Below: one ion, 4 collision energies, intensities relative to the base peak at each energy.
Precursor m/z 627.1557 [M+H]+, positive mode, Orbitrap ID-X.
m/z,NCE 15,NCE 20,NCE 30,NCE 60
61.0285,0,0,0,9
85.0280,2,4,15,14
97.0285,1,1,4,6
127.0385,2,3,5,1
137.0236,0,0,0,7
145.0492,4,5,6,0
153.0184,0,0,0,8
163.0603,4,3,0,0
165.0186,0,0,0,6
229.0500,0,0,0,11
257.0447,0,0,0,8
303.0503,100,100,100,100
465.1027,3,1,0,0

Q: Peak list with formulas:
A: 303.0503 C15H11O7+, 85.0280 C4H5O2+
Q: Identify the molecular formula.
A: C27H30O17
Q: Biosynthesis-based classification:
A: Shikimates and Phenylpropanoids / Flavonoids
Q: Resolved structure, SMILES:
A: O=c1c(OC2OC(CO)C(OC3OC(CO)C(O)C(O)C3O)C(O)C2O)c(-c2ccc(O)c(O)c2)oc2cc(O)cc(O)c12
